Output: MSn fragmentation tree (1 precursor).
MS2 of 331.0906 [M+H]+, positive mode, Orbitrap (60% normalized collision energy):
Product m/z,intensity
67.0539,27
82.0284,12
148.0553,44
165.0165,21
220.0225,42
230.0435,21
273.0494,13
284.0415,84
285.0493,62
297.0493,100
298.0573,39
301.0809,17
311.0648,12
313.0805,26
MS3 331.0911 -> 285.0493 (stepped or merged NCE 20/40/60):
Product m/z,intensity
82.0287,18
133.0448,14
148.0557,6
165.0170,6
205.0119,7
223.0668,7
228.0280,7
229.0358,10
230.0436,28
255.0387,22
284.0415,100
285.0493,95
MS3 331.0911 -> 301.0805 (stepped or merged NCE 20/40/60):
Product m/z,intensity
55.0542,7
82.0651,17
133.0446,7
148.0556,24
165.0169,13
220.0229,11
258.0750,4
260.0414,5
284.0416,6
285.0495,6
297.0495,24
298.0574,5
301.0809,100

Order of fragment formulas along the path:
C17H16FN2O2S+ -(C2H6O)-> C15H10FN2OS+
C17H16FN2O2S+ -(CH2O)-> C16H14FN2OS+
Question: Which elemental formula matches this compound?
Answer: C17H15FN2O2S
Question: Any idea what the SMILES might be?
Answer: O=c1[nH]c(C2CCOCC2)nc2cc(-c3ccc(F)cc3)sc12
